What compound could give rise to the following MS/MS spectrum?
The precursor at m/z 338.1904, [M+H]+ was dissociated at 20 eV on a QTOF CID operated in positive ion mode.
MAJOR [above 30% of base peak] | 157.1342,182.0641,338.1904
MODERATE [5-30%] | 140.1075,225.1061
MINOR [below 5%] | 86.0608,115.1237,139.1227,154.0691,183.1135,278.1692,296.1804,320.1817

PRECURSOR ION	C17H28N3O2S+
FRAGMENTS	225.1061 C11H17N2OS+, 182.0641 C9H12NOS+, 157.1342 C8H17N2O+, 140.1075 C8H14NO+, 86.0608 C4H8NO+
FORMULA	C17H27N3O2S
GROUPS	amide; piperazine; thiazole
SMILES	CC(=O)N1CCN(C(=O)Cc2nc(C(C)C)c(C)s2)C(C)(C)C1
NAME	1-(4-acetyl-2,2-dimethylpiperazin-1-yl)-2-[5-methyl-4-(propan-2-yl)-1,3-thiazol-2-yl]ethan-1-one
